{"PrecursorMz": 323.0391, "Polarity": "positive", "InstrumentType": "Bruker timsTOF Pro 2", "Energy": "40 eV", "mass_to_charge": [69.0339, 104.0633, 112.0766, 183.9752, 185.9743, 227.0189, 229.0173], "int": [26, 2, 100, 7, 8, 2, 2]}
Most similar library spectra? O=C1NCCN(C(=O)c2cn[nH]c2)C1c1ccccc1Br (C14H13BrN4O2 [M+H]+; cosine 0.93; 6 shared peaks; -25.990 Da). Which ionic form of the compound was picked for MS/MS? [M+H]+. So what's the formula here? C14H15BrN2O2. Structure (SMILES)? O=C1NCCN(C(=O)C2CC2)C1c1ccccc1Br. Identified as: 3-(2-bromophenyl)-4-cyclopropanecarbonylpiperazin-2-one.
